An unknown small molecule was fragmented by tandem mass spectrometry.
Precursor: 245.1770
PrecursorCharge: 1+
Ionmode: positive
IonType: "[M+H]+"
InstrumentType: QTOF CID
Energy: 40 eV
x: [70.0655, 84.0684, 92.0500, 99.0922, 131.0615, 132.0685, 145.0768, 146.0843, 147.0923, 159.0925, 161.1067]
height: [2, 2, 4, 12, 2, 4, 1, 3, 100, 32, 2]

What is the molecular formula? C14H20N4. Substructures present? secondary amine; tertiary amine; pyridine; piperazine; imidazole. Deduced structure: Cc1ccn2c(CN3CCNCC3)c(C)nc2c1.
